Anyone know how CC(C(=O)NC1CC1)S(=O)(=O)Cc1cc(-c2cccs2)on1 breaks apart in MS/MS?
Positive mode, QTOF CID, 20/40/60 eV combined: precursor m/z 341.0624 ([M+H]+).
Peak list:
big peaks at m/z 110.9907	136.0223 [C7H6NS+]	284.0050 [C11H10NO4S2+].
mid-size peaks at m/z 109.0113	164.0170 [C8H6NOS+]	165.0244 [C8H7NOS+]	286.0021.
small peaks at m/z 98.0608 [C5H8NO+].
Ion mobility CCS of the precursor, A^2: 177.0
